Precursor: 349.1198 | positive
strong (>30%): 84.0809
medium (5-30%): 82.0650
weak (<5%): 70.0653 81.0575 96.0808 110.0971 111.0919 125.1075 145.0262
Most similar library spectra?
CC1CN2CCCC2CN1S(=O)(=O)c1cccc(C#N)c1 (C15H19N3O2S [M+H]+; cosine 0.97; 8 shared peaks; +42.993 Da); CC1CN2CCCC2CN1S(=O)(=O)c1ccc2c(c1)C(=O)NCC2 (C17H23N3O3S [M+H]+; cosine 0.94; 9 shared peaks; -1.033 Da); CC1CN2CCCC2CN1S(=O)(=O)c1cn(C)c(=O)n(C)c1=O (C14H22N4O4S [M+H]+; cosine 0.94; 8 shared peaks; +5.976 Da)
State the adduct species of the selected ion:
[M+H]+
Best-fit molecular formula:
C15H19F3N2O2S
Precursor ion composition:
C15H20F3N2O2S+
Which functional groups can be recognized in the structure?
tertiary amine, sulfonamide, benzene ring, piperazine, pyrrolidine, trifluoromethyl
Annotated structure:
CC1CN2CCCC2CN1S(=O)(=O)c1ccccc1C(F)(F)F
Any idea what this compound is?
3-methyl-2-[2-(trifluoromethyl)benzenesulfonyl]-octahydropyrrolo[1,2-a]pyrazine
MS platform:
Bruker timsTOF Pro 2
Which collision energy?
60 eV
CCS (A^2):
170.0
